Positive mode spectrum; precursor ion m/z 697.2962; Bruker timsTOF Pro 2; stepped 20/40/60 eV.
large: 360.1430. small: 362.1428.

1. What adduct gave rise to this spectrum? [2M+Na]+
2. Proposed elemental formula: C18H19N5O2
3. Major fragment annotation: 360.1430 C18H19N5NaO2+
